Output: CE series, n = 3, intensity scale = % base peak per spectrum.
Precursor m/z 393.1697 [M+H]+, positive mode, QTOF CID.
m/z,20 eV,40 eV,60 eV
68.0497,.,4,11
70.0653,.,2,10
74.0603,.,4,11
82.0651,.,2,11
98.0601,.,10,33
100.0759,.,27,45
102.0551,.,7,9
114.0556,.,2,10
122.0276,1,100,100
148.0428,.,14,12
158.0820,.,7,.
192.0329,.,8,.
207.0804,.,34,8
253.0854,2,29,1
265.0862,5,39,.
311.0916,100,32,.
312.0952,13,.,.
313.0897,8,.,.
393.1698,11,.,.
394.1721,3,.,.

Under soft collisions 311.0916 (C10H19N2O7S+) leads; under hard collisions 122.0276 (C3H8NO2S+) leads.
Fragments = 311.0916 C10H19N2O7S+; 265.0862 C9H17N2O5S+; 253.0854 C8H17N2O5S+; 148.0428 C5H10NO2S+; 122.0276 C3H8NO2S+; 100.0759 C5H10NO+; 98.0601 C5H8NO+; 82.0651 C5H8N+
Formula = C16H28N2O7S
Smiles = CS(=O)(=O)N(CC(=O)O)CC1CN(C(=O)COC2CCCCC2)CCO1
Name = 2-[N-({4-[2-(cyclohexyloxy)acetyl]morpholin-2-yl}methyl)methanesulfonamido]acetic acid
